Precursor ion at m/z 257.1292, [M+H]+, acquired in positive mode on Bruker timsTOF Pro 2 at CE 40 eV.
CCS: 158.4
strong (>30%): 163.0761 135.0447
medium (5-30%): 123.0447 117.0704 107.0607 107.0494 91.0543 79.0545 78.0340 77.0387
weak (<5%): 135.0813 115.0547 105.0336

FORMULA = C15H16N2O2
GROUPS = aniline nitrogen, benzene ring, pyridine
SMILES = c1ccc(NCc2ccc3c(c2)OCCCO3)nc1
